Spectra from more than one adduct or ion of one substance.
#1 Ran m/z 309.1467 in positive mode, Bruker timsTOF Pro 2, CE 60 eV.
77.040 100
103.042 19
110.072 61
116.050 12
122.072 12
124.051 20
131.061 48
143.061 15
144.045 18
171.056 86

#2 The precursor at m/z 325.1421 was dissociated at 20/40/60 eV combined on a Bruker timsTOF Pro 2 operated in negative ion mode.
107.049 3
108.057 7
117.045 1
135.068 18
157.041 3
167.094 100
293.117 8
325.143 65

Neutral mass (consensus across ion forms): 326.1500 from 309.1467 as [M+H-H2O]+; 326.1494 from 325.1421 as [M-H]-
- Best-fit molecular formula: C16H18N6O2
- Major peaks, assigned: from the [M-H]- precursor, 293.117 C15H13N6O-, 167.094 C7H11N4O-, 157.041 C9H5N2O-, 135.068 C6H7N4-, 108.057 C5H6N3-
- Annotated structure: COC1CN(C(=O)Cn2cc3ccccc3n2)CC1c1c[nH]nn1
